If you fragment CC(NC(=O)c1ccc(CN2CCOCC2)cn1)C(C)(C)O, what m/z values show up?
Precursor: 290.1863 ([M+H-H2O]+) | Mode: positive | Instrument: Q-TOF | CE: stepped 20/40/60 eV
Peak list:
intense, above 30% of base peak: 100.076 [C5H10NO+],205.134 [C12H17N2O+],290.187 [C16H24N3O2+]. moderate, 5-30%: 92.051 [C6H6N+],137.071 [C7H9N2O+],177.103 [C10H13N2O+],205.097 [C11H13N2O2+],222.124 [C11H16N3O2+].
